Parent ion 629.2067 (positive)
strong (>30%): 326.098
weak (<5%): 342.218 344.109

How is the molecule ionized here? [2M+Na]+. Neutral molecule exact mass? 303.1082. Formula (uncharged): C14H16F3NO3. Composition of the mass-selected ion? C28H32F6N2NaO6+. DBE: 6. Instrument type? Bruker timsTOF Pro 2. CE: 40 eV. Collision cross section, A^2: 249.2.
